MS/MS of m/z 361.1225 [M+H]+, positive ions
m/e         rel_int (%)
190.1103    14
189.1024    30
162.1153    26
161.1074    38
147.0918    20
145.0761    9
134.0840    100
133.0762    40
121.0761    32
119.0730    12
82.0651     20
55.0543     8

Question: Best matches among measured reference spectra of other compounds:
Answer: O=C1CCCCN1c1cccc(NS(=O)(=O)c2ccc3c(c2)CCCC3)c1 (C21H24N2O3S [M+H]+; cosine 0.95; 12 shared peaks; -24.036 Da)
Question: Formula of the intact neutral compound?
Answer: C18H20N2O4S
Question: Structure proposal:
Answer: COc1ccc(S(=O)(=O)Nc2cccc(N3CCCCC3=O)c2)cc1
Question: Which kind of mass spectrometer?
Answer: Orbitrap ID-X
Question: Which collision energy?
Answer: 60% (normalized)
